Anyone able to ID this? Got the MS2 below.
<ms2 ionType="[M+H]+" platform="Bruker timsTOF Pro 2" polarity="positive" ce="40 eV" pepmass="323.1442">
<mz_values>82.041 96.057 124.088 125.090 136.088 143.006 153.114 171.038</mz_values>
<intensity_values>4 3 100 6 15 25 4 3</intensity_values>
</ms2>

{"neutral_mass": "322.1361", "precursor_ion": "C16H21ClFN4+", "formula": "C16H20ClFN4", "rdbe": "8", "smiles": "CCC(NCc1nnc2n1CCCC2)c1cccc(Cl)c1F"}
